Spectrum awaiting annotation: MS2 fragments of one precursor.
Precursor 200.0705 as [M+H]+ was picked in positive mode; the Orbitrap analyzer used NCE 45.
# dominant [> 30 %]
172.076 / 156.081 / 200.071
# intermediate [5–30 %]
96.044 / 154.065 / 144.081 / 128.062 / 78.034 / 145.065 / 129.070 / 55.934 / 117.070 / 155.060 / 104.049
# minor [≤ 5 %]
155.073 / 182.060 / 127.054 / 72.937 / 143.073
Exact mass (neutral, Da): 199.0633. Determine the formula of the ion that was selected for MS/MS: C12H10NO2+. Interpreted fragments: 182.060 C12H8NO+; 172.076 C11H10NO+; 156.081 C11H10N+; 155.073 C11H9N+; 154.065 C11H8N+; 96.044 C5H6NO+; 78.034 C5H4N+. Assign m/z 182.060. C12H8NO+. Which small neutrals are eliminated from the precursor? H2O (water) to 182.060; CO (carbon monoxide) to 172.076; CO2 (carbon dioxide) to 156.081; CH2O2 (formic acid (or H2O + CO)) to 154.065. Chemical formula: C12H9NO2. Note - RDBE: 9. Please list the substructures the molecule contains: carboxylic acid; benzene ring; pyridine. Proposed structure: O=C(O)c1ccncc1-c1ccccc1. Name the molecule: 3-Phenylisonicotinic acid.
